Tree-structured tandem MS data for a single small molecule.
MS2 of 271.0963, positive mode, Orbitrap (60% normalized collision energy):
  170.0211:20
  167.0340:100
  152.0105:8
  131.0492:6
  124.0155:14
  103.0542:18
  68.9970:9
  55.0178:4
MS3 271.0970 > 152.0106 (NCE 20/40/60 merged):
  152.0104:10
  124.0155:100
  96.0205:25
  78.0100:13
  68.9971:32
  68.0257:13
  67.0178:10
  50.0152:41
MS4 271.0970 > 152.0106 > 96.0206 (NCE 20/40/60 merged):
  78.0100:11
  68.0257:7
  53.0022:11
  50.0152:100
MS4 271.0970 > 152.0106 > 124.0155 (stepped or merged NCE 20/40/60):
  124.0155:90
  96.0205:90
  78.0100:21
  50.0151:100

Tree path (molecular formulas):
C16H15O4+ -(C9H11)-> C7H4O4+ -(C2O2)-> C5H4O2+
C16H15O4+ -(C9H11)-> C7H4O4+ -(CO)-> C6H4O3+
What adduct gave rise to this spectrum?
[M+H]+
What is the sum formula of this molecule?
C16H14O4
Assigned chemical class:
Phenylpropanoids and polyketides > Flavonoids > O-methylated flavonoids
Which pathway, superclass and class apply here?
Shikimates and Phenylpropanoids; Flavonoids; Flavanones
Output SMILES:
COc1cc(O)cc2c1C(=O)CC(c1ccccc1)O2
Name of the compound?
Alpinetin
